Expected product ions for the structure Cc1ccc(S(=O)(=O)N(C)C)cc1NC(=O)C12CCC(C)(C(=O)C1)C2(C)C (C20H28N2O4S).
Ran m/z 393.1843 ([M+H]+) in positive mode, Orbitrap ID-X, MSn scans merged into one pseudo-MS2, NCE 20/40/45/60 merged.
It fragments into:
high (over 30%): 393.1803, 284.1647, 144.0806, 123.1167, 81.0698 | mid (5 to 30%): 205.0762, 179.1067, 79.0541
